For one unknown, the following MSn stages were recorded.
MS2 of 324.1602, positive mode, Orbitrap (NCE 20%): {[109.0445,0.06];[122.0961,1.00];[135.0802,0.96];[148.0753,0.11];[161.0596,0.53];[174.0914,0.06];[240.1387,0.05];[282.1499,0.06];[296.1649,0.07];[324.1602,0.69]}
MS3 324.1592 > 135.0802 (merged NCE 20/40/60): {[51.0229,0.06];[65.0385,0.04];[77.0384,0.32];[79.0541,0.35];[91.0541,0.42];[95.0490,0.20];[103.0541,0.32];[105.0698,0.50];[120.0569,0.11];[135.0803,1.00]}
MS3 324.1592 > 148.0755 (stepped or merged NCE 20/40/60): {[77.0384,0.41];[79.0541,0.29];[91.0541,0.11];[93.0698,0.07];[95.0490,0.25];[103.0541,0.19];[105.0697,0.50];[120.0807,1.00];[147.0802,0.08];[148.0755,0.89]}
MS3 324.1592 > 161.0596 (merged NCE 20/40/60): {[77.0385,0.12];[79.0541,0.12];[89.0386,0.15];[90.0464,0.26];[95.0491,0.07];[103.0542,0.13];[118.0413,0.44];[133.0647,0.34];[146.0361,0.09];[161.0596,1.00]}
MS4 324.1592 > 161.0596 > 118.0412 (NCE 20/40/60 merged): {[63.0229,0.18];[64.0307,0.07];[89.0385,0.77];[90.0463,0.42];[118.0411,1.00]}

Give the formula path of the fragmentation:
C20H22NO3+ -(C11H11NO2)-> C9H11O+
C20H22NO3+ -(C11H12O2)-> C9H10NO+
C20H22NO3+ -(C10H13NO)-> C10H9O2+ -(C2H3O)-> C8H6O+
Q: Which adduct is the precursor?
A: [M+H]+
Q: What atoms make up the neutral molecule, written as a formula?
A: C20H21NO3
Q: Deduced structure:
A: COc1ccc(C2CC(=O)N(c3ccc(C)cc3C)C(=O)C2)cc1
